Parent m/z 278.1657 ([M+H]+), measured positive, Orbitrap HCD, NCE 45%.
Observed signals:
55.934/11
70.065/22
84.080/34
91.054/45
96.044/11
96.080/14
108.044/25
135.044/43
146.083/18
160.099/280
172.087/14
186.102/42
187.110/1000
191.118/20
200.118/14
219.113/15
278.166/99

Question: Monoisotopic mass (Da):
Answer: 277.1579
Question: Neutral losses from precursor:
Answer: C7H8 (toluene) to 186.102
Question: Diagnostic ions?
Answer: 91.054 = benzyl/tropylium
Question: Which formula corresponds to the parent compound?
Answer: C18H19N3
Question: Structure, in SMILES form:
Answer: Cc1nc(-c2cccc(NCc3ccccc3)c2)[nH]c1C
